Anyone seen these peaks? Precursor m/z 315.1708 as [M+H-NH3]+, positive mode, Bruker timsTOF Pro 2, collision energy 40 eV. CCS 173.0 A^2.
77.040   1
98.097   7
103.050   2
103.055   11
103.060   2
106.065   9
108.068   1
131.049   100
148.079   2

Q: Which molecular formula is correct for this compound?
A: C18H25N3O3
Q: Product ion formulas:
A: 131.049 C9H7O+; 106.065 C7H8N+; 103.055 C8H7+; 98.097 C6H12N+
Q: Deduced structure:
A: CC(=O)NC(CC(=O)N(CC(N)=O)C1CCCC1)c1ccccc1
